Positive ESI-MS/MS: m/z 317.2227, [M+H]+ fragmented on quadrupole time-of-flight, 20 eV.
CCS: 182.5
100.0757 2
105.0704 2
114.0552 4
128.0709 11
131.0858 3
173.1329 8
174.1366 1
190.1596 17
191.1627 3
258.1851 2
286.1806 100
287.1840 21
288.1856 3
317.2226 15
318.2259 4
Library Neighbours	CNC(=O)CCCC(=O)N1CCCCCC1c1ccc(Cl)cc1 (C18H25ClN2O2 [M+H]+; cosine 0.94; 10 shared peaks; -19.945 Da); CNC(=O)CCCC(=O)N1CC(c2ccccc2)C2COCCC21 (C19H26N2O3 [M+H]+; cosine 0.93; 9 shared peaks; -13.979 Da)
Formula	C19H28N2O2
Smiles	CCC1C(c2ccc(C)cc2)CCN1C(=O)CCCC(=O)NC
